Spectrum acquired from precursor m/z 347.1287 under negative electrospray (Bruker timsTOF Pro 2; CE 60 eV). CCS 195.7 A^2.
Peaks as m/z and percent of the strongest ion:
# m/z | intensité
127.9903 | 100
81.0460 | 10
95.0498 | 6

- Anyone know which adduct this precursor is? [M-H]-
- What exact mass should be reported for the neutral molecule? 348.1353
- Which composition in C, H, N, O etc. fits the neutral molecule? C17H21ClN4O2
- In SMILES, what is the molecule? Cc1[nH]ncc1CNC(=O)c1cnc(OC2CCCCC2)c(Cl)c1
